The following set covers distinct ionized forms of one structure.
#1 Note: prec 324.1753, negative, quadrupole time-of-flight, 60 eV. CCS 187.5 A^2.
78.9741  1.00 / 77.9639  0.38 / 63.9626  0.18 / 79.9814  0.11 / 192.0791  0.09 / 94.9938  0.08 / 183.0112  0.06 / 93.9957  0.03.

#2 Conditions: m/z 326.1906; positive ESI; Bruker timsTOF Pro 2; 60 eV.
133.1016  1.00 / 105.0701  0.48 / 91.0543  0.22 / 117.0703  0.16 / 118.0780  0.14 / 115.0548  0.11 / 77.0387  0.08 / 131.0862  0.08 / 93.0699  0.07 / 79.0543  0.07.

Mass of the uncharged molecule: 325.1826 from 324.1753 as [M-H]-; 325.1833 from 326.1906 as [M+H]+.
Q: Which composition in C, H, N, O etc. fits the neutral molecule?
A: C16H27N3O2S
Q: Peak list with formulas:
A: from the [M-H]- precursor, 94.9938 H3N2O2S-, 78.9741 HNO2S-, 77.9639 NO2S-, 63.9626 O2S-
Q: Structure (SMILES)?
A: Cc1cc(C)c(CN2CCCC(CNS(N)(=O)=O)C2)c(C)c1
